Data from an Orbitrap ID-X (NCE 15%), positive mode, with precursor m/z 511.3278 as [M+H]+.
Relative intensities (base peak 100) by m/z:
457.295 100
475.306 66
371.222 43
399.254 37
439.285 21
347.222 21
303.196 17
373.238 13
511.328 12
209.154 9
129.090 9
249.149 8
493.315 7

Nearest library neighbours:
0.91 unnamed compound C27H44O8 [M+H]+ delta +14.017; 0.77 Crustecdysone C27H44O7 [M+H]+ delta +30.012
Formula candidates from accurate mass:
C22H42N10O2S (-1.5 ppm), C31H49Cl2F (+1.9 ppm), C28H46O8 (+2.5 ppm), C26H48F2O5S (+2.9 ppm), C25H49F2N2O2PS (-3.0 ppm); 56 CHNOPSFCl formulas within 5 ppm
Empirical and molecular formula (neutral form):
C28H46O8
Interpreted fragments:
475.306 C28H43O6+, 457.295 C28H41O5+, 439.285 C28H39O4+, 399.254 C25H35O4+, 373.238 C23H33O4+, 371.222 C23H31O4+, 347.222 C21H31O4+, 303.196 C19H27O3+
NEUTRAL_LOSSES:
H4O2 (two waters) to 475.306
What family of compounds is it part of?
Lipids and lipid-like molecules > Steroids and steroid derivatives > Bile acids, alcohols and derivatives
Which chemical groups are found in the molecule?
ketone; alcohol; steroid-type tetracycle
Output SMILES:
CC(CC(O)C(C)(O)C1CCC2(O)C3=CC(=O)C4CC(O)C(O)CC4(C)C3CCC12C)C(C)(O)CO
